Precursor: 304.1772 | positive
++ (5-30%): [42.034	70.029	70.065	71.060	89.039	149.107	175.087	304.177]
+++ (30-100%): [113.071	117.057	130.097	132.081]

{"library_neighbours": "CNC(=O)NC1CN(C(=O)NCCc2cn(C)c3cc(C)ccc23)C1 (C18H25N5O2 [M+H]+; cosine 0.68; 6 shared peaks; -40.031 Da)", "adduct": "[M+H]+", "candidate_formulas": "C7H23ClFN9O (+0.4 ppm), C15H21N5O2 (+1.3 ppm), C10H24F3N5S (-1.7 ppm), C10H22ClN9 (+4.1 ppm); 9 CHNOPSFCl formulas within 5 ppm", "formula": "C15H21N5O2", "fragments": "132.081 C9H10N+, 130.097 C5H12N3O+, 113.071 C5H9N2O+", "rdbe": "8", "smiles": "O=C(NCCN1CCNC1=O)NC1CCCc2cccnc21", "instrument": "Orbitrap ID-X, MSn scans merged into one pseudo-MS2", "collision_energy": "NCE 15/20/40/60 merged"}
